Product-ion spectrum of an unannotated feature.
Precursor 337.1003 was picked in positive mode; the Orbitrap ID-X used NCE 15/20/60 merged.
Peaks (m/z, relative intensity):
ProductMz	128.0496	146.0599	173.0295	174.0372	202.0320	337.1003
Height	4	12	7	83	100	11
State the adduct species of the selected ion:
[M+H]+
Give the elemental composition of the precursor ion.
C19H17N2O2S+
Q: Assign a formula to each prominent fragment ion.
202.0320 C11H8NOS+; 174.0372 C10H8NS+; 173.0295 C10H7NS+; 146.0599 C9H8NO+; 128.0496 C9H6N+
Which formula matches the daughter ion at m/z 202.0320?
C11H8NOS+
Deduce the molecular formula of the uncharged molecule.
C19H16N2O2S
Structural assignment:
CC(=O)c1ccc(NC(=O)CSc2nccc3ccccc23)cc1
